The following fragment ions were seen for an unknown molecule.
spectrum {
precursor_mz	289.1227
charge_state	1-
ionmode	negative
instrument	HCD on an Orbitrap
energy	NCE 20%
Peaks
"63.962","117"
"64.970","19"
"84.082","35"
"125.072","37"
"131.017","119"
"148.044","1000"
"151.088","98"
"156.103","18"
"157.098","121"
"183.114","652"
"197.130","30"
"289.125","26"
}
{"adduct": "[M-H]-", "formula": "C12H22N2O4S", "smiles": "C(=O)(NCC1(OC)CCC1)N1CCS(=O)(=O)CC1C"}
